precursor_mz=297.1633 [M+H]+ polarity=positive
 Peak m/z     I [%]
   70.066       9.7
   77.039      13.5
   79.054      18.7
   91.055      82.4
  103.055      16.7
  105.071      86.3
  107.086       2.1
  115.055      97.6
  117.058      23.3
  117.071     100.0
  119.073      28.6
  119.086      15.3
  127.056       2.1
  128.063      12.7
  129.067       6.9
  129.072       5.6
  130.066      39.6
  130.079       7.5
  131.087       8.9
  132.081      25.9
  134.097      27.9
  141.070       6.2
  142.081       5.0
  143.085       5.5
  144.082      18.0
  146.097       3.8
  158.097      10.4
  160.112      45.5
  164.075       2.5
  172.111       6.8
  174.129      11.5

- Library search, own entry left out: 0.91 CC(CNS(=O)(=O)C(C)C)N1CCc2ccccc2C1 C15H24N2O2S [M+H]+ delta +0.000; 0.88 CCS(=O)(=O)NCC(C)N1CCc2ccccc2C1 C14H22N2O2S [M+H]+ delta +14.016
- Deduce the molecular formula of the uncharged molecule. C15H24N2O2S
- Annotate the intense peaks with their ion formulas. 160.112 C11H14N+; 117.071 C9H9+; 115.055 C9H7+; 105.071 C8H9+; 91.055 C7H7+
- Translate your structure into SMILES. CCCS(=O)(=O)NCC(C)N1CCc2ccccc2C1
- Best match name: N-[2-(1,2,3,4-tetrahydroisoquinolin-2-yl)propyl]propane-1-sulfonamide
- Instrument: Bruker timsTOF Pro 2
- Collision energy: 60 eV
- CCS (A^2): 168.0
